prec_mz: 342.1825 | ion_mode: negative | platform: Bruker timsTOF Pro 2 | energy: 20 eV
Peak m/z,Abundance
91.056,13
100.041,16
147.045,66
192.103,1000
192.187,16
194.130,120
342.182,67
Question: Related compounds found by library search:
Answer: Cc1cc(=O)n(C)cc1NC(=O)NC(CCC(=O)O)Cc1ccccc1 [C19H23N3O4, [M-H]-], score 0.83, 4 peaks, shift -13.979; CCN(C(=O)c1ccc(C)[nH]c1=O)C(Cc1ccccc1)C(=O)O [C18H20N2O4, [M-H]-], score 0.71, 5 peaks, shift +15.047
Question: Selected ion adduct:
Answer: [M-H]-
Question: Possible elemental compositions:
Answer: C19H25N3O3 (+0.5 ppm), C13H30ClN3O5 (+6.9 ppm), C19H25F4N (-7.4 ppm); 38 CHNOPSFCl formulas within 10 ppm
Question: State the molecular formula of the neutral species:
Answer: C19H25N3O3
Question: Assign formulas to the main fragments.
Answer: 194.130 C10H16N3O-; 192.103 C11H14NO2-; 147.045 C9H7O2-
Question: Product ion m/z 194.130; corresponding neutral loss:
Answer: C9H8O2
Question: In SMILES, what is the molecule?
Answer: CCN(C(=O)Cc1c(C)nn(C)c1C)C(Cc1ccccc1)C(=O)O
